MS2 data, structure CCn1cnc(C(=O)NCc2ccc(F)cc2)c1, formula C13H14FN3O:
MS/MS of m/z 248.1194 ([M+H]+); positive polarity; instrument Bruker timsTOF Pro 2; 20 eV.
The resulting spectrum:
109.0455:999 123.0558:206 205.1140:57 248.1201:60
